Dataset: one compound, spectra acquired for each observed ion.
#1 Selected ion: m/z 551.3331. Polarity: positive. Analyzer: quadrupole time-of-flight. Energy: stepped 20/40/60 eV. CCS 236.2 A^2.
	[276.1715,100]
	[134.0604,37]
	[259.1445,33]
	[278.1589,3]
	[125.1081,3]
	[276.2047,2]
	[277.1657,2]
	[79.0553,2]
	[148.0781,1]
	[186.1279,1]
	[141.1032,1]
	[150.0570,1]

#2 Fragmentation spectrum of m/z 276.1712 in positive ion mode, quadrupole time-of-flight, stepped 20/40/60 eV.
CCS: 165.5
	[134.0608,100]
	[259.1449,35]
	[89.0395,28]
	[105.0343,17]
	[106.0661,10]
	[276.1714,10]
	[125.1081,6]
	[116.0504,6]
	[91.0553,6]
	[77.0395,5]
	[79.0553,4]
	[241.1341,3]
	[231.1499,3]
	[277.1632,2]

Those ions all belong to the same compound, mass 275.1629 from 551.3331 as [2M+H]+, 275.1639 from 276.1712 as [M+H]+.
{"formula": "C15H21N3O2", "fragments": "from the [M+H]+ precursor, 259.1449 C15H19N2O2+, 134.0608 C8H8NO+, 106.0661 C7H8N+, 105.0343 C7H5O+, 89.0395 C7H5+", "name": "2-{1-[4-(aminomethyl)benzoyl]piperidin-3-yl}acetamide", "smiles": "NCc1ccc(C(=O)N2CCCC(CC(N)=O)C2)cc1"}
